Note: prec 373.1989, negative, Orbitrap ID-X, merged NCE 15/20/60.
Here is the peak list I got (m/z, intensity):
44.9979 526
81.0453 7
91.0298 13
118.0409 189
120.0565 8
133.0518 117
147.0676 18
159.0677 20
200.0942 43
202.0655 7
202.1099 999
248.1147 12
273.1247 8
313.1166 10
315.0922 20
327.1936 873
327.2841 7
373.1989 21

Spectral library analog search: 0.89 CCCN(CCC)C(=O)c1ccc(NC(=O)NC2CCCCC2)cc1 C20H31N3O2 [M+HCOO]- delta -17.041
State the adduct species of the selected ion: [M+HCOO]-
From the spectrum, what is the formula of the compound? C17H24N6O
Fragment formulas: 327.1936 C17H23N6O-, 202.1099 C10H12N5-, 118.0409 C6H4N3-
Give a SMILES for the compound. CC1CCCC1NC(=O)N1CCC(Nc2ccc3nccn3n2)C1
